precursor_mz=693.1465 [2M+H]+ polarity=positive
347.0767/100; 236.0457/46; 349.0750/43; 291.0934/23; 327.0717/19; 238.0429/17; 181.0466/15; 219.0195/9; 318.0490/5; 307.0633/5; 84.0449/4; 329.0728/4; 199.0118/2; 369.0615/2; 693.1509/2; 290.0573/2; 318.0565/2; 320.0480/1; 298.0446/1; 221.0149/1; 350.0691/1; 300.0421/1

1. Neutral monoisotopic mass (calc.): 346.0696
2. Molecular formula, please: C15H14ClF3N2O2
3. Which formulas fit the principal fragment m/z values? 347.0767 C15H15ClF3N2O2+, 84.0449 C4H6NO+
4. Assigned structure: O=C1CC(C(=O)NC2(c3cc(C(F)(F)F)ccc3Cl)CC2)CN1
5. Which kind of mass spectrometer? Bruker timsTOF Pro 2
6. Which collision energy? stepped 20/40/60 eV
7. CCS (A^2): 234.2
